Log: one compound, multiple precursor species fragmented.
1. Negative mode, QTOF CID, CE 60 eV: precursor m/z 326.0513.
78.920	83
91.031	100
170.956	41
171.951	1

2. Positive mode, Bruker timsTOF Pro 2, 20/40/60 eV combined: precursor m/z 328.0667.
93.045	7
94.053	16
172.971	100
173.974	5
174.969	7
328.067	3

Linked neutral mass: 327.0586 from 326.0513 as [M-H]-, 327.0594 from 328.0667 as [M+H]+
formula: C13H18BrN3O2
fragments: from the [M+H]+ precursor, 172.971 C5H6BrN2+, 94.053 C5H6N2+, 93.045 C5H5N2+
name: 1-(3-bromopyridin-4-yl)-3-(4-ethyloxan-4-yl)urea
smiles: CCC1(NC(=O)Nc2ccncc2Br)CCOCC1
